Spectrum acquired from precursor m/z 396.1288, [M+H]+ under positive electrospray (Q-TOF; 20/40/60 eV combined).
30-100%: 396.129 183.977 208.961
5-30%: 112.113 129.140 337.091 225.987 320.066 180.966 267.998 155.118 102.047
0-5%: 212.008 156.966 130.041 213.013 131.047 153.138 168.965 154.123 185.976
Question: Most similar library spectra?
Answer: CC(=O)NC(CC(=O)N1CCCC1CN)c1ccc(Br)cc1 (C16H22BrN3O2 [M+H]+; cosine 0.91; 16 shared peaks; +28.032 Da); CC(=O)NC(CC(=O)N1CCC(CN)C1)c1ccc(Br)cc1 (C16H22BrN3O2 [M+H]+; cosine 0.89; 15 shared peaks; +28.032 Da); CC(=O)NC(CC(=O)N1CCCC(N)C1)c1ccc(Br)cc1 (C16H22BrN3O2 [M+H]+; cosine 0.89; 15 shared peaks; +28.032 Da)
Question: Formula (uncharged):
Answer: C18H26BrN3O2
Question: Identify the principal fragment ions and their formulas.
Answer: 337.091 C16H22BrN2O+, 320.066 C16H19BrNO+, 225.987 C9H9BrNO+, 208.961 C9H6BrO+, 183.977 C7H7BrN+, 180.966 C8H6Br+, 129.140 C7H17N2+, 112.113 C7H14N+
Question: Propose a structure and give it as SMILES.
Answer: CC(=O)NC(CC(=O)N1CCCC(C(C)N)C1)c1ccc(Br)cc1
